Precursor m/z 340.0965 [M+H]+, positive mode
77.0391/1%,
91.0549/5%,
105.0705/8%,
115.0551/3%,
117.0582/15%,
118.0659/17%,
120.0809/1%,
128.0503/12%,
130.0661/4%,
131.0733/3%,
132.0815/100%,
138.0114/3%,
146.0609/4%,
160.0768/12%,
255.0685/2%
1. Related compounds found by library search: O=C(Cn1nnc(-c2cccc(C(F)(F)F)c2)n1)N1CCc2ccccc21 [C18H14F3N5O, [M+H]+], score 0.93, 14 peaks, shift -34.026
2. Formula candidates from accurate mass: C17H14ClN5O (+1.6 ppm), C17H16F3NOS (-3.7 ppm), C14H17F4NO2S (-7.0 ppm); 85 CHNOPSFCl formulas within 10 ppm
3. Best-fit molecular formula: C17H14ClN5O
4. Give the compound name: 2-[5-(3-chlorophenyl)-2H-1,2,3,4-tetrazol-2-yl]-1-(2,3-dihydro-1H-indol-1-yl)ethan-1-one
5. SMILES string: O=C(Cn1nnc(-c2cccc(Cl)c2)n1)N1CCc2ccccc21
6. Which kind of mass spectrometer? Bruker timsTOF Pro 2
7. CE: 40 eV
8. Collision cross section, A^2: 186.0
